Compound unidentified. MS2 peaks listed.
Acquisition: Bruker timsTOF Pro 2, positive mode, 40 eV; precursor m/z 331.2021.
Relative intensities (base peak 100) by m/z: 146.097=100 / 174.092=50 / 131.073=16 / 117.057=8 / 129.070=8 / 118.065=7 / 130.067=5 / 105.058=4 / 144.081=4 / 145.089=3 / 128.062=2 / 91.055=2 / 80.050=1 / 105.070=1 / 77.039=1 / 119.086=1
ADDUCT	[M+H]+
NEUTRAL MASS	330.1943
FRAGMENTS	174.092 C11H12NO+, 146.097 C10H12N+, 131.073 C9H9N+
FORMULA	C19H26N2O3
SMILES	O=C(NC1CC(O)C12CCOCC2)c1cc(C2CC2)[nH]c1C1CC1
